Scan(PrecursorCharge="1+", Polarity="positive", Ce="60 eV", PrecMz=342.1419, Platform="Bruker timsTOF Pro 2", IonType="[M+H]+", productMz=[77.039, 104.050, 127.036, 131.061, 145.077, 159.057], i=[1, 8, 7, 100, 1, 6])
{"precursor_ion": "C19H18F2N3O+", "formula": "C19H17F2N3O", "rdbe": "12", "name": "N-cyclopropyl-N-[(2,6-difluorophenyl)methyl]-2-{1H-pyrrolo[2,3-b]pyridin-3-yl}acetamide", "smiles": "Fc1cccc(F)c1CN(C(=O)Cc1c[nH]c2ncccc12)C1CC1"}
